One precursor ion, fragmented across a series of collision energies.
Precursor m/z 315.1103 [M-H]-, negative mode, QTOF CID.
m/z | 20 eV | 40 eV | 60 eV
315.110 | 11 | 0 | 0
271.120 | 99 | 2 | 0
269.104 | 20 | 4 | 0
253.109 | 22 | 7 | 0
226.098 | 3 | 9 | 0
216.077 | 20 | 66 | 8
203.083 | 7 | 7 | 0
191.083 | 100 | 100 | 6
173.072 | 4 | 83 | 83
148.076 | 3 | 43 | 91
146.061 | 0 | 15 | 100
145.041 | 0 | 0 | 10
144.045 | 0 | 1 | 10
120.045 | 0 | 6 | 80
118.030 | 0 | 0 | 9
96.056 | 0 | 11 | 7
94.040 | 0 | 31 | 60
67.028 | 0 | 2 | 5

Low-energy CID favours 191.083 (C10H11N2O2-), whereas high-energy CID favours 146.061 (C9H8NO-).
{"formula": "C15H16N4O4", "smiles": "O=C(O)Cn1ccc(NC(=O)c2cc3c([nH]c2=O)CCCC3)n1", "name": "2-[3-(2-oxo-1,2,5,6,7,8-hexahydroquinoline-3-amido)-1H-pyrazol-1-yl]acetic acid"}
